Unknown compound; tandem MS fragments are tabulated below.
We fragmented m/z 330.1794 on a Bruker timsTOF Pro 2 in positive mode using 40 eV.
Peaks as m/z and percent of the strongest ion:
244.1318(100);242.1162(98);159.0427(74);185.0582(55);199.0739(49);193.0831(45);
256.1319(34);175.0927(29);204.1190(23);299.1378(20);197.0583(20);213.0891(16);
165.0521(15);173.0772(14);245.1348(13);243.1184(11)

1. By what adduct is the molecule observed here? [M+H]+
2. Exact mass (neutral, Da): 329.1715
3. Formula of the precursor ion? C16H23F3N3O+
4. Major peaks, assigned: 299.1378 C15H18F3N2O+, 256.1319 C14H17F3N+, 244.1318 C13H17F3N+, 242.1162 C13H15F3N+, 199.0739 C11H10F3+, 197.0583 C11H8F3+, 185.0582 C10H8F3+, 159.0427 C8H6F3+
5. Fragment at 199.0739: C11H10F3+
6. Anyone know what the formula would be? C16H22F3N3O
7. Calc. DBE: 6
8. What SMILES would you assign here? CNC(=O)NCC1CCCN(C)C1c1ccc(C(F)(F)F)cc1
